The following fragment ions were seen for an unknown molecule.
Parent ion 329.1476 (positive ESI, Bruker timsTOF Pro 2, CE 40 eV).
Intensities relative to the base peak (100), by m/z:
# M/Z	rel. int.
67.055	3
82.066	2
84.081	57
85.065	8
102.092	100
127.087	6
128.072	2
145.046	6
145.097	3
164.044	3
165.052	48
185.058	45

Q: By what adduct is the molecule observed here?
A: [M+H]+
Q: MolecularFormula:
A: C16H19F3N2O2
Q: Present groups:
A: alcohol; urea; benzene ring; pyrrolidine; trifluoromethyl
Q: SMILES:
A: O=C(NC1(C(F)(F)F)CCc2ccccc21)N1CCCC1CO
Q: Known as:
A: 2-(hydroxymethyl)-N-[1-(trifluoromethyl)-2,3-dihydro-1H-inden-1-yl]pyrrolidine-1-carboxamide
